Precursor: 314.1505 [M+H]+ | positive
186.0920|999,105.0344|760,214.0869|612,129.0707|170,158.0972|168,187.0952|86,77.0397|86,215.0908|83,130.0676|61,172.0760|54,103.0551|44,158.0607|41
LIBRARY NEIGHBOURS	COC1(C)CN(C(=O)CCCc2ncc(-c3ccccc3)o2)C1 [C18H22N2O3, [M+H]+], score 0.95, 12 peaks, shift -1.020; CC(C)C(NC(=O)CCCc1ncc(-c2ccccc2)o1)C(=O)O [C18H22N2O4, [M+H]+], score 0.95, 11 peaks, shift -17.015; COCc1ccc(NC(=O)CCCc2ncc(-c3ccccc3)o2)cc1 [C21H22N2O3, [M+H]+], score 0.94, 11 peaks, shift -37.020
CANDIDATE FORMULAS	C17H19N3O3 (+1.9 ppm), C12H25FNO5P (-7.1 ppm), C12H25F2N3S2 (-8.2 ppm); 35 CHNOPSFCl formulas within 10 ppm
FORMULA	C17H19N3O3
FRAGMENTS	214.0869 C13H12NO2+, 186.0920 C12H12NO+, 158.0972 C11H12N+
GROUPS	amide; lactam; benzene ring; piperazine
SMILES	O=C1CN(C(=O)CCCc2ncc(-c3ccccc3)o2)CCN1
NAME	4-[4-(5-phenyl-1,3-oxazol-2-yl)butanoyl]piperazin-2-one
INSTRUMENT	Bruker timsTOF Pro 2
COLLISION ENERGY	40 eV
CCS	180.9
